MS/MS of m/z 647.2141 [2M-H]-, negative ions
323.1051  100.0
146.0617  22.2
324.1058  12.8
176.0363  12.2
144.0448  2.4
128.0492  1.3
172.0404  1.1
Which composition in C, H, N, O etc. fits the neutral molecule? C18H16N2O4
Main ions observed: 323.1051 C18H15N2O4-, 176.0363 C9H6NO3-, 146.0617 C9H8NO-
What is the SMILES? O=C1CC(C(=O)NCc2ccc(C(=O)O)cc2)c2ccccc2N1
MS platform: Bruker timsTOF Pro 2
CE: stepped 20/40/60 eV
CCS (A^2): 243.3
